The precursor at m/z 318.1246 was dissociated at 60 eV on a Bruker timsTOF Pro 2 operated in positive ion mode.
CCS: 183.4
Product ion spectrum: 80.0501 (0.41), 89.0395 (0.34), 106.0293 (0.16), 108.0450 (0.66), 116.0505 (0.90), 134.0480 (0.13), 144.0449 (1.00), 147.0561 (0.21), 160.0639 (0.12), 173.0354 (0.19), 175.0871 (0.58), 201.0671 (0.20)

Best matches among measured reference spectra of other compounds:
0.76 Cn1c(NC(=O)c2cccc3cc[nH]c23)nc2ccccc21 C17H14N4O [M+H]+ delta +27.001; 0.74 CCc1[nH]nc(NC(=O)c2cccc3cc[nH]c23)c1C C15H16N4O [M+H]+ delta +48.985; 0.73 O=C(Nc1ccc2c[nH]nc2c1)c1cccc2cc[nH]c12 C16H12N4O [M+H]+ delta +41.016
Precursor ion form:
[M+H]+
Possible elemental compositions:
C8H20FN5O5S (+1.3 ppm), C19H15N3O2 (+2.8 ppm), C9H21F2N5OS2 (+5.6 ppm); 51 CHNOPSFCl formulas within 10 ppm
Which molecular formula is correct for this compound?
C19H15N3O2
What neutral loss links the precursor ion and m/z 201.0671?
C8H7N
Anyone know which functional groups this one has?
amide; benzene ring; indole
Inferred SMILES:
c12ccc(NC(=O)c3c[nH]c4ccccc34)cc1nc(C1CC1)o2
